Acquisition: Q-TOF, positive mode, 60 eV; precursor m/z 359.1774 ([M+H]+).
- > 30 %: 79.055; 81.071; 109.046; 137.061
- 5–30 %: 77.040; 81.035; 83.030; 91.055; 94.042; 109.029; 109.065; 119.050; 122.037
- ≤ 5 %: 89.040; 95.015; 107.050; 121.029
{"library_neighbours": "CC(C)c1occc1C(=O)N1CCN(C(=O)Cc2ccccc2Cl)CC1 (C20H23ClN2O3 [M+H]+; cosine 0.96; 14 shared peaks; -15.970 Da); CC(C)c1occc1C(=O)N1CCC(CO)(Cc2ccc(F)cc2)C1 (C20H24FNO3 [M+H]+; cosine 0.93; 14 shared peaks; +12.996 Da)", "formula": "C20H23FN2O3", "fragments": "109.046 C7H6F+, 81.071 C6H9+", "diagnostic_ions": "109.046 = fluorobenzyl", "groups": "amide, benzene ring, piperazine, furan, aryl fluoride", "name": "2-(2-fluorophenyl)-1-{4-[2-(propan-2-yl)furan-3-carbonyl]piperazin-1-yl}ethan-1-one", "smiles": "CC(C)c1occc1C(=O)N1CCN(C(=O)Cc2ccccc2F)CC1"}
